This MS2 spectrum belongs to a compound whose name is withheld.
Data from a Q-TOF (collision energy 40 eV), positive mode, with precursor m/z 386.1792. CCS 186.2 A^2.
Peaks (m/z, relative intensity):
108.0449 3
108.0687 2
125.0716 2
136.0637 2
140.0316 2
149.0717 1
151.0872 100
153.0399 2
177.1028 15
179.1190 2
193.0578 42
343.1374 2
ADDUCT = [M+H]+
FORMULA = C20H21F2N5O
SMILES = c1(N2CCN(Cc3ccn(-c4c(F)cccc4F)n3)CC2)cc(OC)ccn1
NAME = 1-{[1-(2,6-difluorophenyl)-1H-pyrazol-3-yl]methyl}-4-(4-methoxypyridin-2-yl)piperazine
